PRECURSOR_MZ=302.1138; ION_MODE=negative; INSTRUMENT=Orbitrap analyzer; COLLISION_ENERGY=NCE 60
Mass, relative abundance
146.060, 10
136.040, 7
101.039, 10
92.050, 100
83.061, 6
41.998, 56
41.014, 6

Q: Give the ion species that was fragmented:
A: [M-H]-
Q: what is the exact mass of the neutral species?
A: 303.1219
Q: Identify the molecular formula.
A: C15H17N3O4
Q: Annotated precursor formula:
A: C15H16N3O4-
Q: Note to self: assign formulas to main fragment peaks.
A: 146.060 C9H8NO-, 92.050 C6H6N-, 41.998 CNO-
Q: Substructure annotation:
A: carboxylic acid, amide, benzene ring
Q: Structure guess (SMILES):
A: CC(C)c1noc(CCC(=O)Nc2ccc(C(=O)O)cc2)n1
